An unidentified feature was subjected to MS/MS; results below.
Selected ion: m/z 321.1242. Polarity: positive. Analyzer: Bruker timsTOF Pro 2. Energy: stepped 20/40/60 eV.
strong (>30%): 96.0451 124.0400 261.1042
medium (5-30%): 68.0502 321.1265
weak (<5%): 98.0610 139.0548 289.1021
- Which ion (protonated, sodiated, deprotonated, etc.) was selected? [M+H]+
- Which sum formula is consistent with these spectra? C16H17FN2O4
- Annotated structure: COC(=O)C(Cc1ccc(F)cc1)NC(=O)c1oc(C)nc1C
